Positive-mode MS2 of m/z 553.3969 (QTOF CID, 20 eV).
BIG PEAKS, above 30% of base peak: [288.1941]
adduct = [2M+Na]+
formula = C16H27NO2
